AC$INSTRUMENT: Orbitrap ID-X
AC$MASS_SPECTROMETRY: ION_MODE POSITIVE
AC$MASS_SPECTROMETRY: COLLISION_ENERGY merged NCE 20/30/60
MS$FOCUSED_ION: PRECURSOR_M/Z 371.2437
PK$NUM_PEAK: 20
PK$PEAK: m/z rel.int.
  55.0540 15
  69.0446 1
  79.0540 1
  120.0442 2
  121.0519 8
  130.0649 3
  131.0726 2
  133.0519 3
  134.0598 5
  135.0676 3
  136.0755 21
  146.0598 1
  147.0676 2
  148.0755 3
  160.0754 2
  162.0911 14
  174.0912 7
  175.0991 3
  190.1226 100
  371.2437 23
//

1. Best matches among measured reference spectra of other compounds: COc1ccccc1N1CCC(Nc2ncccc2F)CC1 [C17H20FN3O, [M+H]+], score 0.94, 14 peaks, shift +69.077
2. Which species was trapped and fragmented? [M+H]+
3. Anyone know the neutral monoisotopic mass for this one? 370.2369
4. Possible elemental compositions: C11H28F2N10O2 (-0.1 ppm), C18H34ClF3N2 (+0.4 ppm), C21H30N4O2 (-1.2 ppm), C12H32FN8O2P (-1.5 ppm), C18H31FN4O3 (-4.3 ppm); 19 CHNOPSFCl formulas within 5 ppm
5. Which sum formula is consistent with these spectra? C21H30N4O2
6. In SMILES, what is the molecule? O(C)c1ccccc1N1CCC(NC2CC(Cn3cccn3)CC2O)CC1
